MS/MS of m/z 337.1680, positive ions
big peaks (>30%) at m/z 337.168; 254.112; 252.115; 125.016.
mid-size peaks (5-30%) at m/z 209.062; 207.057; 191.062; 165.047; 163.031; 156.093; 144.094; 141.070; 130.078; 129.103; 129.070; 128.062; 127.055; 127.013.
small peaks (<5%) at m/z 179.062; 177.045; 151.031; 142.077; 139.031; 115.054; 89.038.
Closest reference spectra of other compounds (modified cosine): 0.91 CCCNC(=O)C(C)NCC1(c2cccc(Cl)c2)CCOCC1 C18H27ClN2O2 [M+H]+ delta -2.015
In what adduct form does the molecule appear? [M+H]+
Monoisotopic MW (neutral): 336.1605
Formula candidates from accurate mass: C18H25ClN2O2 (+0.8 ppm), C10H23F3N4O5 (-4.0 ppm), C17H30Cl2O2 (-4.6 ppm), C12H25F4N2O2P (+5.2 ppm), C13H23ClF2N6 (-10.0 ppm); 42 CHNOPSFCl formulas within 10 ppm
What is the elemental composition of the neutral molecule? C18H25ClN2O2
Any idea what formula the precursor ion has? C18H26ClN2O2+
Which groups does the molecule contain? amide; secondary amine; benzene ring; aryl chloride
Top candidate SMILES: CC(NCC1(c2cccc(Cl)c2)CCOCC1)C(=O)NC1CC1
MS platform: Bruker timsTOF Pro 2
Collision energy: stepped 20/40/60 eV
CCS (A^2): 185.2
